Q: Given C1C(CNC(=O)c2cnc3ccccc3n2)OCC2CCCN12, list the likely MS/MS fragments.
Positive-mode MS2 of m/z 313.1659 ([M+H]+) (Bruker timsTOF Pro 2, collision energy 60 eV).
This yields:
- Small (<5%): 81.057; 131.061; 108.080; 80.050; 143.060; 159.055; 98.097; 122.097; 82.065; 67.055
- Medium (5-30%): 140.107; 96.081; 84.081; 112.112; 114.092; 70.065; 94.065; 138.091
- Large (>30%): 129.045; 102.034
Collision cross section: 181.8
